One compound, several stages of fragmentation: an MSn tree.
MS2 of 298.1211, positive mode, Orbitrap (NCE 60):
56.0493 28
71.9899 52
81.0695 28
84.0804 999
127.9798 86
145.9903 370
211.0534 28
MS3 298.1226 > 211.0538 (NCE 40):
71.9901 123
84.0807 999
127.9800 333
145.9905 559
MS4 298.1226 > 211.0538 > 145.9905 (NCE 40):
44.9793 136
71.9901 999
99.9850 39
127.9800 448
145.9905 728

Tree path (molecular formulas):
C13H20N3O3S+ -(C4H9NO)-> C9H11N2O2S+
Adduct: [M+H]+
Formula: C13H19N3O3S
Smiles: CCNC(=O)CC1CCCCN1C(=O)c1csc(=O)[nH]1
